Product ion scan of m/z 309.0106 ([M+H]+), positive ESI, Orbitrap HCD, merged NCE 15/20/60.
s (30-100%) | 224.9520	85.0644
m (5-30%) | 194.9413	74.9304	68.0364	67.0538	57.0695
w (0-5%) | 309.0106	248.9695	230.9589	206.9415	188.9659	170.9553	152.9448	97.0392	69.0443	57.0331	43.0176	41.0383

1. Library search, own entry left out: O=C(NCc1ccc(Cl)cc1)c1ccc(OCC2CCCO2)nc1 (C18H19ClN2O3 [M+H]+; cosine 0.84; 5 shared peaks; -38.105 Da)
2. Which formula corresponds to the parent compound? C9H13IN2O2
3. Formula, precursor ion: C9H14IN2O2+
4. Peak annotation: 224.9520 C4H6IN2O+; 194.9413 C3H4IN2+; 85.0644 C5H9O+
5. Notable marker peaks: 57.0695 = butyl cation
6. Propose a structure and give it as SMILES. OCc1cn(C2CCCCO2)nc1I
